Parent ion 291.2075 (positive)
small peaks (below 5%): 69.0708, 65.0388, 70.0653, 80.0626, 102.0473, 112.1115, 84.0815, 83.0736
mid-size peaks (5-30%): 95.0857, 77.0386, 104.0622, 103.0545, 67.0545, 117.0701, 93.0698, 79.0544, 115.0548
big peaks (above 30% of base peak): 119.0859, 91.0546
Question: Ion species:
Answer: [M+H]+
Question: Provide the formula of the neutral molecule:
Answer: C17H26N2O2
Question: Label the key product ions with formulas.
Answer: 119.0859 C9H11+, 117.0701 C9H9+, 104.0622 C8H8+, 103.0545 C8H7+, 95.0857 C7H11+, 91.0546 C7H7+, 77.0386 C6H5+, 67.0545 C5H7+
Question: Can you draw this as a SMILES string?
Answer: Cc1cc(C)cc(CNC(=O)NCC2CCCC(C)O2)c1
Question: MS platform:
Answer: Bruker timsTOF Pro 2
Question: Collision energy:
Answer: 60 eV
Question: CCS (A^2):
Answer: 172.7
